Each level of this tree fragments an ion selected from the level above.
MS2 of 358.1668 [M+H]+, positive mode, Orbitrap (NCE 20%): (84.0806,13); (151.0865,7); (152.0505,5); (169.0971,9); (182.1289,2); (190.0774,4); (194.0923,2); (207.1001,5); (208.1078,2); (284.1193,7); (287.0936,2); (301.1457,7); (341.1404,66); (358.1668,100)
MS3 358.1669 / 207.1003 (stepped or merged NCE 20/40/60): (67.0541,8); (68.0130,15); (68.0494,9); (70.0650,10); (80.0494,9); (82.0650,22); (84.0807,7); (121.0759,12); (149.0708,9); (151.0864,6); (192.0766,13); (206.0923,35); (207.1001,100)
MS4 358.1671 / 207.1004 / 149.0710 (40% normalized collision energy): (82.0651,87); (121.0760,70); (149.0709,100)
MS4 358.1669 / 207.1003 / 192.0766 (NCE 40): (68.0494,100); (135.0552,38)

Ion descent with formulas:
C18H21FN5O2+, minus C8H8FN2 gives C10H13N3O2+, minus CH3 gives C9H10N3O2+
Formula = C18H20FN5O2
Class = Benzene and substituted derivatives / Benzonitriles
Name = Trelagliptin
Smiles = n1(Cc2cc(F)ccc2C#N)c(N2CCCC(N)C2)cc(=O)n(C)c1=O
